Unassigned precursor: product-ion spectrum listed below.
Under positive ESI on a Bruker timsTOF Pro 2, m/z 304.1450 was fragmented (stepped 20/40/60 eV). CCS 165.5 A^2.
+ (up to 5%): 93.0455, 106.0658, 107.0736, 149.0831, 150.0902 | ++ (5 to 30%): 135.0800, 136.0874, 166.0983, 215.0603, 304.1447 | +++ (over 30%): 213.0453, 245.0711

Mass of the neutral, [M+H]+ basis: 304.1450 - 1.0073 = 303.1377 Da
Mass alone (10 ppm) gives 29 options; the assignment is C11H21N5O3S, error +4.0 ppm, RDBE 4.
Top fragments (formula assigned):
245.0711 C8H13N4O3S+, loss of C3H9N
215.0603 C7H11N4O2S+, loss of C4H11NO
213.0453 C7H9N4O2S+, loss of C4H13NO
166.0983 C8H12N3O+, loss of C3H10N2O2S
136.0874 C7H10N3+, loss of C4H12N2O3S
Structural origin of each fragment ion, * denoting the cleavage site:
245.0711 *S(=O)(=O)NC1CCCn2nc(COC)nc21
215.0603 *Cc1nc2n(n1)CCCC2NS(*)(=O)=O
213.0453 *Cc1nc2n(n1)CCCC2NS(*)(=O)=O
166.0983 *C1CCCn2nc(COC)nc21
The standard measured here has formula C11H21N5O3S and structure CCN(C)S(=O)(=O)NC1CCCn2nc(COC)nc21.
